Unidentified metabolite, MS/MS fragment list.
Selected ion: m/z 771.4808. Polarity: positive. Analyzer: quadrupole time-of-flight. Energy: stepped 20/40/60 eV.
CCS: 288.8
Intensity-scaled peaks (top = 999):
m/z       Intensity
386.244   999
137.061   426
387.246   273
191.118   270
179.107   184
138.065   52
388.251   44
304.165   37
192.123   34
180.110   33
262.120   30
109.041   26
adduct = [2M+H]+
formula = C22H31N3O3
rdbe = 9
smiles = COc1cc(CNC(=O)c2cnn(C3CCCCC3)c2C)ccc1OC(C)C
